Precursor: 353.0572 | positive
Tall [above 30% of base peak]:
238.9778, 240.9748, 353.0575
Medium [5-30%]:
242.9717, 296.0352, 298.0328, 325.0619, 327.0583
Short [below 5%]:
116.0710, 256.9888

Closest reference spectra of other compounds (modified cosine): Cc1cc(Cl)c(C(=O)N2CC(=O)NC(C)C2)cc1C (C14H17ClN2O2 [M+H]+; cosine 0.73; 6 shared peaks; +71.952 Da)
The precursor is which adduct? [M+H]+
Monoisotopic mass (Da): 352.0494
Identify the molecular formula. C15H14Cl2N4O2
Annotate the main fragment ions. 325.0619 C14H15Cl2N4O+; 296.0352 C13H12Cl2N3O+; 238.9778 C10H5Cl2N2O+
Number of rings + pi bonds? 10
Tentative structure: CC1CN(C(=O)c2cn(-c3ccc(Cl)c(Cl)c3)cn2)CC(=O)N1
Instrument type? Bruker timsTOF Pro 2
Which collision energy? 20 eV
Collision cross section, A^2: 183.2
